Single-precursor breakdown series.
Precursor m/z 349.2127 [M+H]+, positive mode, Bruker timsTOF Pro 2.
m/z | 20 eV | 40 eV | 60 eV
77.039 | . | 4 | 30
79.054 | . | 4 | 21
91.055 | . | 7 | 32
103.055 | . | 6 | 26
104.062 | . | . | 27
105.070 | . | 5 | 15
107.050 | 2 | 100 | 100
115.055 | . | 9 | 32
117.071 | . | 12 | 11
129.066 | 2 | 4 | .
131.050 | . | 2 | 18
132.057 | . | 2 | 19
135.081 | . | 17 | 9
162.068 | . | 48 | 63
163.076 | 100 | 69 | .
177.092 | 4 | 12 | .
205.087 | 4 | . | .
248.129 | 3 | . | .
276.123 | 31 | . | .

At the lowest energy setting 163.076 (C10H11O2+) is the base peak; at the highest, 107.050 (C7H7O+) is.
Elemental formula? C19H28N2O4. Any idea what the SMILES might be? CC=Cc1ccc(OCC(=O)N(C)CC(=O)NC(C)(C)C)c(OC)c1. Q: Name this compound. N-[(tert-butylcarbamoyl)methyl]-2-[2-methoxy-4-(prop-1-en-1-yl)phenoxy]-N-methylacetamide.
